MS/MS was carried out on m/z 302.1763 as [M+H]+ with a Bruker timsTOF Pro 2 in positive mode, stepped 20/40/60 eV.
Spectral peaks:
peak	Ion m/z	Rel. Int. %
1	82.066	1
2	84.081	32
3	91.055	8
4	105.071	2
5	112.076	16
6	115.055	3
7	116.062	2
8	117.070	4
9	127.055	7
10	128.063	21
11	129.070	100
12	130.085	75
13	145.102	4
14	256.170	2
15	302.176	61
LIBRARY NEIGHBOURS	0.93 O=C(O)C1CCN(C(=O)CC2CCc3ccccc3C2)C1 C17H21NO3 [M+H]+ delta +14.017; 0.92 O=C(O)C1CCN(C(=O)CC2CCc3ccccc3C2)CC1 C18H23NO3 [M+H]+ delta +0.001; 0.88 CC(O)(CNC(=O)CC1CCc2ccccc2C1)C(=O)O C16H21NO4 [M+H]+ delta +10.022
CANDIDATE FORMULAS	C13H26F3NOS (+1.0 ppm), C10H25ClFN5O2 (+3.1 ppm), C18H23NO3 (+4.1 ppm), C15H27NO3S (-7.1 ppm), C12H24N5O2P (+7.5 ppm); 17 CHNOPSFCl formulas within 10 ppm
FORMULA	C18H23NO3
PRECURSOR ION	C18H24NO3+
FRAGMENTS	130.085 C6H12NO2+; 129.070 C10H9+; 128.063 C10H8+; 112.076 C6H10NO+; 84.081 C5H10N+
SMILES	c12ccccc1CCC(CC(=O)N1CCC(C)(C(=O)O)C1)C2
